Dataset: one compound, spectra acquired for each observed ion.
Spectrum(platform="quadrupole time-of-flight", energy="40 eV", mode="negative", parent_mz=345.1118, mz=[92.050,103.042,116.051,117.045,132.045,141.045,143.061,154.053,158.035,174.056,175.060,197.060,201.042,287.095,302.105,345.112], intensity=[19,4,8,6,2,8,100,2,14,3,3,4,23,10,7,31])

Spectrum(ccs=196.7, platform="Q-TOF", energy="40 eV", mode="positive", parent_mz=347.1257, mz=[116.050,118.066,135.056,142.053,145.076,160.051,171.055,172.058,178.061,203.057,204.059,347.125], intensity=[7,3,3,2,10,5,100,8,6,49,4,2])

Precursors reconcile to 346.1191 from 345.1118 as [M-H]-, 346.1184 from 347.1257 as [M+H]+.
FORMULA: C18H14N6O2
FRAGMENTS: from the [M+H]+ precursor, 203.057 C9H7N4O2+; 171.055 C10H7N2O+; 160.051 C8H6N3O+; 145.076 C9H9N2+
SMILES: O=C(Nc1ccc(-c2n[nH]c(=O)[nH]2)cc1)c1ccn(-c2ccccc2)n1
